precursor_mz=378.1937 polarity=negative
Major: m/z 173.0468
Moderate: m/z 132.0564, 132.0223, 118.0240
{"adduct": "[M-H]-", "formula": "C21H25N5O2", "precursor_ion": "C21H24N5O2-", "fragments": "173.0468 C8H5N4O-; 132.0564 C7H6N3-", "groups": "methoxy, urea, benzene ring, pyridine", "smiles": "COc1ccc(C2CCCCCN2C(=O)Nc2ccc3nc(C)nn3c2)cc1", "instrument": "Bruker timsTOF Pro 2", "collision_energy": "40 eV", "ccs": "221.6"}
